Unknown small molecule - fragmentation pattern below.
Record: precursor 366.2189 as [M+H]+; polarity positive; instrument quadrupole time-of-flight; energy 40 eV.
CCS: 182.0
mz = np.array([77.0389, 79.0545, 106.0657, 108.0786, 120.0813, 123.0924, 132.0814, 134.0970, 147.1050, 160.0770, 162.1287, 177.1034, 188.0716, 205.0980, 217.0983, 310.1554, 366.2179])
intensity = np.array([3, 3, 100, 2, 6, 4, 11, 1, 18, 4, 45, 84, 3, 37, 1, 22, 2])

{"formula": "C22H27N3O2", "smiles": "C1C(=O)N(c2ccccc2C(C)CC)CC1C(=O)NCc1ccc(C)nc1"}
